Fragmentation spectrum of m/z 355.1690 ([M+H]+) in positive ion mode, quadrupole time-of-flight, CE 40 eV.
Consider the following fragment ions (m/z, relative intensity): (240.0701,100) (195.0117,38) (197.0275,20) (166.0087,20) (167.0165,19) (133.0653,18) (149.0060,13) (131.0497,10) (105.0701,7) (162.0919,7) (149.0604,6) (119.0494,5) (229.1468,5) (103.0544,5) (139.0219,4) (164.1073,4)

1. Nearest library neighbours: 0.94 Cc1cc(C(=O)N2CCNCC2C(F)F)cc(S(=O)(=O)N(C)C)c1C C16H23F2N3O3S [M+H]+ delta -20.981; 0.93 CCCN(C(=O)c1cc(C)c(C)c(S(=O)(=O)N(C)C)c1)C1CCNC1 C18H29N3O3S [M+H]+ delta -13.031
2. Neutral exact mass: 354.1613
3. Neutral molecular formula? C17H26N2O4S
4. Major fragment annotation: 240.0701 C11H14NO3S+; 197.0275 C9H9O3S+; 195.0117 C9H7O3S+; 167.0165 C8H7O2S+; 166.0087 C8H6O2S+; 149.0060 C8H5OS+; 133.0653 C9H9O+; 131.0497 C9H7O+
5. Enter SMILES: Cc1cc(C(=O)N(C)C2CCCC2O)cc(S(=O)(=O)N(C)C)c1C
